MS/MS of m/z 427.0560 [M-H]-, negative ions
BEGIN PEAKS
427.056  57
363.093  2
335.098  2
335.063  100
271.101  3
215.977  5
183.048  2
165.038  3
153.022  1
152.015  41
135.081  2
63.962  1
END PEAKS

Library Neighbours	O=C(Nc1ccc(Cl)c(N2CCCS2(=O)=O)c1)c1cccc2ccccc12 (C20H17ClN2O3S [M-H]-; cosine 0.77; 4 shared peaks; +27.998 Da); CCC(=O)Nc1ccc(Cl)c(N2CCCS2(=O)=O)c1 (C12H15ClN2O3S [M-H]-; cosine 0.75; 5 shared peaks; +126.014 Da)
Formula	C18H21ClN2O4S2
Smiles	Cc1cc(C)c(S(=O)(=O)Nc2ccc(Cl)c(N3CCCS3(=O)=O)c2)c(C)c1
Instrument	Orbitrap ID-X
Collision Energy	stepped or merged NCE 20/45/60
